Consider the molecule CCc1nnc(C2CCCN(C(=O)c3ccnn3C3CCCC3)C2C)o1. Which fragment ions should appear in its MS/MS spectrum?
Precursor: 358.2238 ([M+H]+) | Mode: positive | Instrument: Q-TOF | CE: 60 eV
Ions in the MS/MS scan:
(79.0549 29) C6H7+,(81.0703 36) C6H9+,(95.0246 1000) C4H3N2O+,(96.0812 21) C6H10N+,(97.0767 21) C5H9N2+,
(98.0603 29) C5H8NO+,(140.1189 70) C7H14N3+,(151.0873 32) C8H11N2O+,(153.1027 798) C8H13N2O+,(179.1185 251) C10H15N2O+
